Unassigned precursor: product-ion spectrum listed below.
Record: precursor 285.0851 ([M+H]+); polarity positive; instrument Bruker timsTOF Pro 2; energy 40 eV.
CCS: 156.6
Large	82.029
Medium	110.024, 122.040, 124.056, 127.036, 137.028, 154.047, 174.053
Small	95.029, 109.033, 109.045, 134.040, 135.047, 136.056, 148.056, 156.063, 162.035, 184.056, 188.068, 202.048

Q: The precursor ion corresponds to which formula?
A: C13H12F3N2O2+
Q: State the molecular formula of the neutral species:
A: C13H11F3N2O2
Q: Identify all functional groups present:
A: amide; benzene ring; aryl fluoride
Q: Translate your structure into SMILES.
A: Cc1cc(C(=O)N(CC(F)F)c2ccc(F)cc2)on1
